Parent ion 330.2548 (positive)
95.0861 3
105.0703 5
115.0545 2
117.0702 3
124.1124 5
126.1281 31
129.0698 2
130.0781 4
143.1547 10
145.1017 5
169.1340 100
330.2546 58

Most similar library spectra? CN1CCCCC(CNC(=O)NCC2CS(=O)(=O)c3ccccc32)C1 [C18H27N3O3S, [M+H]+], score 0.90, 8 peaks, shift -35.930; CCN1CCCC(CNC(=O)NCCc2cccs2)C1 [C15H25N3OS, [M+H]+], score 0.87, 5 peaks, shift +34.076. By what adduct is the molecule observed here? [M+H]+. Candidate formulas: C20H31N3O (+2.5 ppm), C19H36ClNO (-3.1 ppm), C10H29F2N9O (+3.7 ppm), C15H31F4N3 (+6.4 ppm); 8 CHNOPSFCl formulas within 10 ppm. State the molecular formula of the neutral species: C20H31N3O. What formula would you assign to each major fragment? 169.1340 C9H17N2O+; 145.1017 C11H13+; 143.1547 C8H19N2+; 126.1281 C8H16N+; 105.0703 C8H9+. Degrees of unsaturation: 7. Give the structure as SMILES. N(C(=O)NCC1CCCCN(C)C1)C1CC(c2ccccc2C)C1. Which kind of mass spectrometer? Bruker timsTOF Pro 2. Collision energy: stepped 20/40/60 eV. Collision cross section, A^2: 192.2.
